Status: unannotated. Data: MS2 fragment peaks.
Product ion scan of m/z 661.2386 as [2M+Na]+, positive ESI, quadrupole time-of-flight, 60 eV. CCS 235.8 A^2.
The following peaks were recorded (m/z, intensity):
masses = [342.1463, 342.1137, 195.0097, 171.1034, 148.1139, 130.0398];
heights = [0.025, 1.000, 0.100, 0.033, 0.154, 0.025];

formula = C17H21NO3S
smiles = CCN(c1cc(C)ccc1C)S(=O)(=O)c1ccccc1OC
